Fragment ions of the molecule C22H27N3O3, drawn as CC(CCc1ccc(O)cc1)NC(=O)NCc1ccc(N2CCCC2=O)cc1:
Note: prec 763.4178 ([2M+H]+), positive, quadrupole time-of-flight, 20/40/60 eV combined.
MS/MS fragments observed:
107.050=70
162.092=732
166.123=281
174.092=673
269.167=70
382.214=1000
763.417=67
CCS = 270.1
